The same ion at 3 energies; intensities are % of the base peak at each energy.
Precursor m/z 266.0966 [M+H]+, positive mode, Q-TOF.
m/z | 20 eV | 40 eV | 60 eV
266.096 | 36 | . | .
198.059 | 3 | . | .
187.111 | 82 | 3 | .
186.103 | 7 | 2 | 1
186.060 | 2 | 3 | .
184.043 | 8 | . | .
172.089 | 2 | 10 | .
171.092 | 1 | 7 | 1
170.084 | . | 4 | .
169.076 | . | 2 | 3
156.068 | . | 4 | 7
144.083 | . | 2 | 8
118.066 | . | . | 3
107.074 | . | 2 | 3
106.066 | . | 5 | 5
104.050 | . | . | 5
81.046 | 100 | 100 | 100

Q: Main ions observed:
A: 187.111 C11H13N3+; 81.046 C4H5N2+
Q: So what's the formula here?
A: C12H15N3O2S
Q: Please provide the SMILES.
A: Cc1ccc(NCc2cc[nH]n2)cc1S(C)(=O)=O
